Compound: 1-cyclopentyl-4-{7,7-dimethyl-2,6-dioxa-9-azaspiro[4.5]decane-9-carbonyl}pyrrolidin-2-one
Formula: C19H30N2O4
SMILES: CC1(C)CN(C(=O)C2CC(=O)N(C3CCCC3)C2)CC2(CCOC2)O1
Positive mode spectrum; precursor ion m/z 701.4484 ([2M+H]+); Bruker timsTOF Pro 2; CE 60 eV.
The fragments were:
| peak_mz | rel. int. (%) | assignment |
| :--- | :--- | :--- |
| 83.0499 | 23 | C5H7O+ |
| 98.0969 | 100 | C6H12N+ |
| 154.1236 | 10 | C9H16NO+ |
| 254.1389 | 69 | C13H20NO4+ |
| 265.1559 | 10 | C14H21N2O3+ |
| 283.1663 | 51 | C14H23N2O4+ |
| 333.2174 | 10 | C19H29N2O3+ |
| 351.2284 | 92 | C19H31N2O4+ |
